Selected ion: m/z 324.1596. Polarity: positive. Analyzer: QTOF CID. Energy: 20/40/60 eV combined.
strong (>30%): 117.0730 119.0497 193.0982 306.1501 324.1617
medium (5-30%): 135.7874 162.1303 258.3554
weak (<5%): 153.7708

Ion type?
[M+H]+
Give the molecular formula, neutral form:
C20H21NO3
Predicted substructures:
carboxylic acid, amide, benzene ring, pyrrolidine
Give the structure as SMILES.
O=C(O)c1cccc(CC(=O)N2CCC(Cc3ccccc3)C2)c1
